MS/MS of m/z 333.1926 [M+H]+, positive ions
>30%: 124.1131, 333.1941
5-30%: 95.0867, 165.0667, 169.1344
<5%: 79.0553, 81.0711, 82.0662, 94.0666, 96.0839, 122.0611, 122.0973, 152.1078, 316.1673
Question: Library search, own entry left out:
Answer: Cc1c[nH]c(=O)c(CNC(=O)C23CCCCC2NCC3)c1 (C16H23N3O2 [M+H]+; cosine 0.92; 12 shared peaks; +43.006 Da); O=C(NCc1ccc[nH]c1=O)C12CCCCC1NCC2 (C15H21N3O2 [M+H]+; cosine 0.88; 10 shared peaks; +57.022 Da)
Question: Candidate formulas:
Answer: C9H26ClFN8O2 (+0.6 ppm), C17H24N4O3 (+1.5 ppm), C13H28F3N2O2P (+3.8 ppm); 25 CHNOPSFCl formulas within 10 ppm
Question: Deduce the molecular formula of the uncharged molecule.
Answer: C17H24N4O3
Question: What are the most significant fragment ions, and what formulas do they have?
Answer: 169.1344 C9H17N2O+; 165.0667 C8H9N2O2+; 124.1131 C8H14N+; 122.0611 C7H8NO+; 95.0867 C7H11+
Question: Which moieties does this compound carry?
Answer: amide; secondary amine; pyrrolidine; pyrimidine
Question: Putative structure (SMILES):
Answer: O=C(NCc1cn(C2CC2)c(=O)[nH]c1=O)C12CCCCC1NCC2
Question: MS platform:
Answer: Bruker timsTOF Pro 2
Question: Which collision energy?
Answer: 20/40/60 eV combined
Question: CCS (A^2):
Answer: 185.4
